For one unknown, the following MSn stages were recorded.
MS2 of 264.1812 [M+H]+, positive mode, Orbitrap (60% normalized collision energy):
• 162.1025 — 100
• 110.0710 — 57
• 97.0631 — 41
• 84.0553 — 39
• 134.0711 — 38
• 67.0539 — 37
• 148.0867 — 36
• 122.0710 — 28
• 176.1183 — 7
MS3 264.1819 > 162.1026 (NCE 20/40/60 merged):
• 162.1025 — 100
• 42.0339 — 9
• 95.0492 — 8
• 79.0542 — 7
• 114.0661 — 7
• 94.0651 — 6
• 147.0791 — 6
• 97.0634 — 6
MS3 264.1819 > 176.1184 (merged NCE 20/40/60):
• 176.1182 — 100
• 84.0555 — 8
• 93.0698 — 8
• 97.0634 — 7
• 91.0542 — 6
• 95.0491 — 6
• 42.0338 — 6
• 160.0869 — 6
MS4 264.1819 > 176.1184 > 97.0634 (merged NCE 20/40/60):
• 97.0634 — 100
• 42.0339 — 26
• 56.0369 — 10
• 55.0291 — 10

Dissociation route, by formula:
C13H22N5O+ -(C4H10N2O)-> C9H12N3+
C13H22N5O+ -(C3H8N2O)-> C10H14N3+ -(C6H7)-> C4H7N3+
So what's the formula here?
C13H21N5O
Connectivity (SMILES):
C1CC1C1CN(C(=O)NCC)CC1c1n[nH]c(C)n1
